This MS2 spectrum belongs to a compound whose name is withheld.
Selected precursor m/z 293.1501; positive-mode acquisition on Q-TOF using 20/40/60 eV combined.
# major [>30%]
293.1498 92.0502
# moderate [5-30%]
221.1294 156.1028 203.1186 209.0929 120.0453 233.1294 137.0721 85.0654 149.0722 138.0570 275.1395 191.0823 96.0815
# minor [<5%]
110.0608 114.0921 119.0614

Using [M+H]+, the arithmetic 293.1501 - 1.0073 gives 292.1428 Da for M.
Note: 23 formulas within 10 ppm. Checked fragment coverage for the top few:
C15H20N2O4 +1.8 ppm, 97%
C9H21N6O3P +5.3 ppm, 90%
C13H17FN6O -6.7 ppm, 88%
C8H17FN8O3 +7.0 ppm, 90%
Best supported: C15H20N2O4, mass error +1.8 ppm, RDBE 7.
Peak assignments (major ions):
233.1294 C13H17N2O2+, loss of acetic acid (C2H4O2)
221.1294 C12H17N2O2+, loss of C3H4O2
209.0929 C10H13N2O3+, loss of C5H8O
203.1186 C12H15N2O+, loss of C3H6O3
156.1028 C8H14NO2+, loss of C7H7NO2
137.0721 C7H9N2O+, loss of C8H12O3
120.0453 C7H6NO+, loss of C8H15NO3
92.0502 C6H6N+, loss of C9H15NO4
85.0654 C5H9O+, loss of C10H12N2O3
Observed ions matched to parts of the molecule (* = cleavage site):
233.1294 *CN(CC1CCCO1)C(=O)c1cccc(C)n1
221.1294 *N(CC1CCCO1)C(=O)c1cccc(C)n1
209.0929 *N(CCC(=O)O)C(=O)c1cccc(C)n1
137.0721 *N(*)C(=O)c1cccc(C)n1
Result: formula C15H20N2O4, SMILES Cc1cccc(C(=O)N(CCC(=O)O)CC2CCCO2)n1
Note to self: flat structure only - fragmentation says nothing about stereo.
